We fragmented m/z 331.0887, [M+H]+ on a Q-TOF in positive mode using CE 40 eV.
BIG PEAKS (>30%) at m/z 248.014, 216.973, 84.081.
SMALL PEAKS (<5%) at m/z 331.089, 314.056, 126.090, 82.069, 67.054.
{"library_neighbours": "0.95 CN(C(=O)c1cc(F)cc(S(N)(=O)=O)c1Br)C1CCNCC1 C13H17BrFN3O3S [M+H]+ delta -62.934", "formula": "C14H19ClN2O3S", "precursor_ion": "C14H20ClN2O3S+", "diagnostic_ions": "84.081 = tetrahydropyridinium (piperidine type)", "groups": "amide; sulfone; secondary amine; benzene ring; piperidine; aryl chloride", "smiles": "CN(C(=O)c1cc(S(C)(=O)=O)ccc1Cl)C1CCNCC1"}
